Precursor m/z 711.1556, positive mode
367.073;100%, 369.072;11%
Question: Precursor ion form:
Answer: [2M+Na]+
Question: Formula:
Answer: C17H16N2O4S
Question: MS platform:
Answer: Bruker timsTOF Pro 2
Question: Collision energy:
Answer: 20/40/60 eV combined
Question: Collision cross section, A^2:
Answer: 252.4
